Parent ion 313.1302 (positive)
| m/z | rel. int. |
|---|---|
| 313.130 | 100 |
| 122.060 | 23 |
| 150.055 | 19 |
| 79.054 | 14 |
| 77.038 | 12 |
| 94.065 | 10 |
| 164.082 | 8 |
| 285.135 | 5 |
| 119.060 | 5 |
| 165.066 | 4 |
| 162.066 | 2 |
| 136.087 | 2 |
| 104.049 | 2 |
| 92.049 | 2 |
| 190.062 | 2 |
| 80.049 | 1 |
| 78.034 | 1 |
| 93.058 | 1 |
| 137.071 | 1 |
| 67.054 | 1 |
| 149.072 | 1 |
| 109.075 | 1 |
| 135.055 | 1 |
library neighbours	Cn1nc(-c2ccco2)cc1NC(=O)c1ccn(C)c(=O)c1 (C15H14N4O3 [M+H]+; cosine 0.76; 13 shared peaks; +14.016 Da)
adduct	[M+H]+
formula	C16H16N4O3
fragments	285.135 C15H17N4O2+; 164.082 C8H10N3O+; 150.055 C8H8NO2+; 122.060 C7H8NO+; 94.065 C6H8N+
groups	amide, pyridine, furan, pyrazole
smiles	CCc1cc(C(=O)Nc2cc(-c3ccco3)nn2C)cc(=O)[nH]1
name	6-ethyl-N-[3-(furan-2-yl)-1-methyl-1H-pyrazol-5-yl]-2-oxo-1,2-dihydropyridine-4-carboxamide
instrument	Bruker timsTOF Pro 2
collision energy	20/40/60 eV combined
ccs	181.8
